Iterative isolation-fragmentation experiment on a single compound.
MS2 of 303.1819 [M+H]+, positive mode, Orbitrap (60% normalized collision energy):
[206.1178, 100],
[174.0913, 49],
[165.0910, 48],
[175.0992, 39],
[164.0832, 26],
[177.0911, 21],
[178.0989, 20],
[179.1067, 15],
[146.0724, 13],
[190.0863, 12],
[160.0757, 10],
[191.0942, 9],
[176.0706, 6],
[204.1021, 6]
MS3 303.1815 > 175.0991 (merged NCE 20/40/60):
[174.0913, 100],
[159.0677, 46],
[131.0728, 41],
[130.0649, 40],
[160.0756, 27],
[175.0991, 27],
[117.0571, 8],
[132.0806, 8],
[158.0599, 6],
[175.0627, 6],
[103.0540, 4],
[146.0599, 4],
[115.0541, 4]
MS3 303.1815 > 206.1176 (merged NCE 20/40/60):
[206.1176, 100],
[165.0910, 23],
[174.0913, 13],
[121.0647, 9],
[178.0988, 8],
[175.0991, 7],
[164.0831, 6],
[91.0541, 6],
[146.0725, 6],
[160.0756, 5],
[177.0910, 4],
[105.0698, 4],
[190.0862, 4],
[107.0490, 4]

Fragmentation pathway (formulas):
C16H23N4O2+ -(C5H10N3O)-> C11H13NO+
C16H23N4O2+ -(C4H7N3)-> C12H16NO2+
Question: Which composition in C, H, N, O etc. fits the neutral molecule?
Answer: C16H22N4O2
Question: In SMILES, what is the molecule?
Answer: COc1cc2c(cc1OC)CCN(Cc1nnc(C)n1C)C2
Question: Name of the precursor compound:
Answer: 2-[(4,5-dimethyl-4H-1,2,4-triazol-3-yl)methyl]-6,7-dimethoxy-1,2,3,4-tetrahydroisoquinoline
